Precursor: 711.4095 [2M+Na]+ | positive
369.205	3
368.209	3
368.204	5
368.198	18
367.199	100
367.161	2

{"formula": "C20H28N2O3", "rdbe": "8", "instrument": "Bruker timsTOF Pro 2", "collision_energy": "20 eV", "ccs": "273.6"}
